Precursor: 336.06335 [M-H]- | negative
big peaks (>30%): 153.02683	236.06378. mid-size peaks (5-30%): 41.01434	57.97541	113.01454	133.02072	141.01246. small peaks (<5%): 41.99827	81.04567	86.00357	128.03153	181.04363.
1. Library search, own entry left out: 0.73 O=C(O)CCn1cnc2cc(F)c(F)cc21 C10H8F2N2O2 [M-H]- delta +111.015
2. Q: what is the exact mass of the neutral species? 337.0697
3. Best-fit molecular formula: C15H13F2N3O2S
4. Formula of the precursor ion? C15H12F2N3O2S-
5. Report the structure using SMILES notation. Cc1cc(=O)n2c(n1)SCC2CC(=O)Nc1ccc(F)c(F)c1
6. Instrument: Orbitrap ID-X, MSn scans merged into one pseudo-MS2
7. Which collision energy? NCE 20/30/40/60 merged
